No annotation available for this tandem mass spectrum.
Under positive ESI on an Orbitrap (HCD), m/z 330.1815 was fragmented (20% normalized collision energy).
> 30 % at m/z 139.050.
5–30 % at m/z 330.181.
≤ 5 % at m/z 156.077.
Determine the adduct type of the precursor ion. [M+H]+
What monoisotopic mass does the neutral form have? 329.1739
Determine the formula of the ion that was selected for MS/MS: C18H24N3O3+
Can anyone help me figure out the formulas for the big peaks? 156.077 C6H10N3O2+; 139.050 C6H7N2O2+
The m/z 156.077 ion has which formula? C6H10N3O2+
The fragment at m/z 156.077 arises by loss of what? C12H14O
Proposed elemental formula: C18H23N3O3
Anyone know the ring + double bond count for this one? 9
Moieties: amide; methoxy; benzene ring; pyrazole
Inferred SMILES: COc1nn(C)cc1C(=O)NCC1(c2ccccc2)CCOCC1
